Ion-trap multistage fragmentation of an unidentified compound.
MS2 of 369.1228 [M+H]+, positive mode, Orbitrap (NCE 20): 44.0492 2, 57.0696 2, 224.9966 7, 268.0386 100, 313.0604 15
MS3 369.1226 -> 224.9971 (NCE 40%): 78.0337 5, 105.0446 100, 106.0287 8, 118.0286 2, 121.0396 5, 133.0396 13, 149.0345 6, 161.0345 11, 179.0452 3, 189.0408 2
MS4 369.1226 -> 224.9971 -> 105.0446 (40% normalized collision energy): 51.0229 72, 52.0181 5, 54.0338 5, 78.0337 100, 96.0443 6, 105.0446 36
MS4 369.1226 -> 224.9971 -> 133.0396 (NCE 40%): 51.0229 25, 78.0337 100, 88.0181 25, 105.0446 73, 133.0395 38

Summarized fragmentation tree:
C15H21N4O5S+ -(C7H16N2O)-> C8H5N2O4S+ -(CO3S)-> C7H5N2O+
Molecular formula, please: C15H20N4O5S
Output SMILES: CC(NS(=O)(=O)c1ccc2[nH]c(=O)c(=O)[nH]c2c1)C(=O)NC(C)(C)C
